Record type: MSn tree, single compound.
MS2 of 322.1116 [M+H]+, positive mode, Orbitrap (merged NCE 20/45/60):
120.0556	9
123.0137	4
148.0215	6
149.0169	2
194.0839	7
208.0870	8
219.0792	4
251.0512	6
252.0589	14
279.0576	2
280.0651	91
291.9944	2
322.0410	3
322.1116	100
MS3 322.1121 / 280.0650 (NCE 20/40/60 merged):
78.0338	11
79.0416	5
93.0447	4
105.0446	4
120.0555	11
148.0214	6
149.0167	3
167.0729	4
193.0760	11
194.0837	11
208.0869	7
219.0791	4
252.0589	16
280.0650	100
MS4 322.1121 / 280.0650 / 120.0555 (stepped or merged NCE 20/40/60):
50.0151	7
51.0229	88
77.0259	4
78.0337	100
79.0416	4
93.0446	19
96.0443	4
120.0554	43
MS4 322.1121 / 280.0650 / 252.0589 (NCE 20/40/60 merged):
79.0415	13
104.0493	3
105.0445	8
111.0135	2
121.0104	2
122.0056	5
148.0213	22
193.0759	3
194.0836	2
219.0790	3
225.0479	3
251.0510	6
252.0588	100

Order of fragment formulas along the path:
C17H16N5S+, minus C3H6 gives C14H10N5S+, minus N2 gives C14H10N3S+
{"formula": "C17H15N5S", "name": "5-(propylthio)-2-pyridin-3-yl[1,2,4]triazolo[1,5-c]quinazoline", "smiles": "CCCSc1nc2ccccc2c2nc(-c3cccnc3)nn12"}
